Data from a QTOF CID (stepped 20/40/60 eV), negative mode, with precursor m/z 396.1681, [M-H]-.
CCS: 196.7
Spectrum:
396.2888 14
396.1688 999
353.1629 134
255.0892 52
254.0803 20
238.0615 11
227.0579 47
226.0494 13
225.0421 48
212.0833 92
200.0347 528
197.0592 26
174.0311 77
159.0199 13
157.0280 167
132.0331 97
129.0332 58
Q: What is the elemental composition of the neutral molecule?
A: C20H23N5O4
Q: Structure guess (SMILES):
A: O=C1CCC(c2noc(-c3cccc4[nH]c(=O)[nH]c34)n2)CN1CC1CCOCC1
